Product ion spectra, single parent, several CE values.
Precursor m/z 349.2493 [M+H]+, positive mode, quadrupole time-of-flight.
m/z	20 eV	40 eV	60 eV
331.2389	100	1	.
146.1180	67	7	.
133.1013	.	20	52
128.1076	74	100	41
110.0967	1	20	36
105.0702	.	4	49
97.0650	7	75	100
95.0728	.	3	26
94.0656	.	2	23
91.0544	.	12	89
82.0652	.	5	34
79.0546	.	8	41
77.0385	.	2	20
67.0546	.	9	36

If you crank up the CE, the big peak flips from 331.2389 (C20H31N2O2+) to 97.0650 (C6H9O+).
{"fragments": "331.2389 C20H31N2O2+; 146.1180 C7H16NO2+; 133.1013 C10H13+; 128.1076 C7H14NO+; 110.0967 C7H12N+; 105.0702 C8H9+; 97.0650 C6H9O+; 95.0728 C6H9N+", "formula": "C20H32N2O3", "smiles": "CC(Cc1ccc(C(C)C)cc1)NC(=O)N(C)CC1(O)CCOCC1"}
